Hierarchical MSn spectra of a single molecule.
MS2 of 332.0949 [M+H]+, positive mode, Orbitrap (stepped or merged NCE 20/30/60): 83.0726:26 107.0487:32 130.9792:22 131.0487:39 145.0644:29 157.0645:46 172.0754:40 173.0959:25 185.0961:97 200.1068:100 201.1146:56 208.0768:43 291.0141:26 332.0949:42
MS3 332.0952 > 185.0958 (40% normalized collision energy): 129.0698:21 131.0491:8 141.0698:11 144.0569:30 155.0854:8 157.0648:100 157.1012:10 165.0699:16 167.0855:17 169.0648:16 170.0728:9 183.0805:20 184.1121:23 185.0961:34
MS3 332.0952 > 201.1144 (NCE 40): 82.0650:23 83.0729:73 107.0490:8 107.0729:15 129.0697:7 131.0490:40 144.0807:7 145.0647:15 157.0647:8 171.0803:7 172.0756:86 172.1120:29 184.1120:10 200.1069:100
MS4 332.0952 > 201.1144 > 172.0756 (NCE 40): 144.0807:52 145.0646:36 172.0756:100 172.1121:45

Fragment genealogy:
C17H18NO4S+ -(C4H5NO3S)-> C13H13O+
C17H18NO4S+ -(C4H3O3S)-> C13H15NO+ -(C2H5)-> C11H10NO+
{"formula": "C17H17NO4S", "smiles": "O=S(=O)(c1ccoc1)N1CCCC2(C=Cc3ccccc3O2)C1"}
